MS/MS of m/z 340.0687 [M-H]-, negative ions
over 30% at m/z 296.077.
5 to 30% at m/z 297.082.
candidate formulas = C15H19NO4S2 (+1.3 ppm), C9H16ClF4N3O4 (-1.7 ppm), C16H7N9O (-4.0 ppm), C15H11F4N3O2 (-8.1 ppm); 87 CHNOPSFCl formulas within 10 ppm
formula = C15H19NO4S2
groups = carboxylic acid, amide, thioether, thiophene
smiles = O=C(O)c1ccc(C(=O)N(CC2CCCO2)C2CCSC2)s1
instrument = Bruker timsTOF Pro 2
collision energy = 20 eV
ccs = 197.0
